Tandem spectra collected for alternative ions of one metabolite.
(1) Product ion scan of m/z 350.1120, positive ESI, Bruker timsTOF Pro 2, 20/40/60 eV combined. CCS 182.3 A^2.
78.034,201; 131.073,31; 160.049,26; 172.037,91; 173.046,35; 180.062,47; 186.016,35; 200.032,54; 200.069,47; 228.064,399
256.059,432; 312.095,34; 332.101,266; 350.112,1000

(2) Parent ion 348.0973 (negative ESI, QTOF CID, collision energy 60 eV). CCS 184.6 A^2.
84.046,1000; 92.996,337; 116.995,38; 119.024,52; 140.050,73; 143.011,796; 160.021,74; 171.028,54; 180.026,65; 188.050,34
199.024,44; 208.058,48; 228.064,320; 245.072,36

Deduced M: 349.1047 from 350.1120 as [M+H]+; 349.1046 from 348.0973 as [M-H]-.
1. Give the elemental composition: C17H14F3N3O2
2. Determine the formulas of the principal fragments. from the [M-H]- precursor, 228.064 C11H9F3NO-, 143.011 C7H2F3-, 140.050 C10H6N-, 119.024 C6H3N2O-, 84.046 C4H6NO-
3. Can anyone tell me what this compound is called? 3-(2-oxopyrrolidin-1-yl)-N-(pyridin-2-yl)-5-(trifluoromethyl)benzamide
4. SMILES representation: O=C(Nc1ccccn1)c1cc(N2CCCC2=O)cc(C(F)(F)F)c1
